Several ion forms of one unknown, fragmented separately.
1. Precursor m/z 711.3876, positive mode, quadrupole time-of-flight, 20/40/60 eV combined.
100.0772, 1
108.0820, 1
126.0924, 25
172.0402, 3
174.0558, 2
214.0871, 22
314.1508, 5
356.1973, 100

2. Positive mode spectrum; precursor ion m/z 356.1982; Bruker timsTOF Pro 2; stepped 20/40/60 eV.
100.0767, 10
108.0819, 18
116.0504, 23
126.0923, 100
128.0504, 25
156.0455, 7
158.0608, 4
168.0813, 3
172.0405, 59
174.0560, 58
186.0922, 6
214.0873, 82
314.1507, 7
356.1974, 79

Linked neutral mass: 355.1902 from 711.3876 as [2M+H]+; 355.1909 from 356.1982 as [M+H]+
formula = C20H25N3O3
fragments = from the [2M+H]+ precursor, 356.1973 C20H26N3O3+, 314.1508 C17H20N3O3+, 214.0871 C13H12NO2+, 126.0924 C7H12NO+
smiles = O(CCC)c1nc2ccccc2cc1C(=O)N1CC(N2CCC(O)C2)C1
